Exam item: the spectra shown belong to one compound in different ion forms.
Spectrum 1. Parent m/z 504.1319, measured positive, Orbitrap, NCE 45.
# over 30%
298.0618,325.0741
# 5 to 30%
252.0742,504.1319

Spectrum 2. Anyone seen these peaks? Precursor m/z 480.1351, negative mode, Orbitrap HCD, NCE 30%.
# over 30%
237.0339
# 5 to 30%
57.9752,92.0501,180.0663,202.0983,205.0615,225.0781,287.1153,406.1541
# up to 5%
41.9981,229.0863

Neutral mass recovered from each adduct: 481.1427 from 504.1319 as [M+Na]+, 481.1424 from 480.1351 as [M-H]-.
Which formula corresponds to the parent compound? C23H23N5O5S. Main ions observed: from the [M-H]- precursor, 237.0339 C10H9N2O3S-, 57.9752 CNS-, 41.9981 CNO-. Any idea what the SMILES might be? COc1ccc(-c2nnc(SCC(=O)Nc3c(C)n(C)n(-c4ccccc4)c3=O)o2)cc1OC.
